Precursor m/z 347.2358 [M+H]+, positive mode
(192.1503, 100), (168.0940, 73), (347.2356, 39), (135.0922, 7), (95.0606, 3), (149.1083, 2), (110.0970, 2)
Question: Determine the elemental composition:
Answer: C18H27FN6
Question: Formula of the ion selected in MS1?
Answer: C18H28FN6+
Question: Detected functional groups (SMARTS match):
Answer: tertiary amine, piperidine, pyrazole, pyrimidine, aryl fluoride
Question: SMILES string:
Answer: C(C1CCCN(C)C1c1cnn(C)c1)N(C)c1ncnc(CC)c1F
Question: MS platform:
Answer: Bruker timsTOF Pro 2
Question: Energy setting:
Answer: 20 eV
Question: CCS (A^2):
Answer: 183.0
